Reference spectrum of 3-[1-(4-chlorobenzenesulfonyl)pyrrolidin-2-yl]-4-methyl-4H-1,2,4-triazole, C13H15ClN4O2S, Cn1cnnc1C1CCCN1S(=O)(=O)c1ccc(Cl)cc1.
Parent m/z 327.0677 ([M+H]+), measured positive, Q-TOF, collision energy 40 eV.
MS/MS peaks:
84.055[10], 111.001[100], 139.004[4], 139.007[7],
174.962[71], 246.016[5]
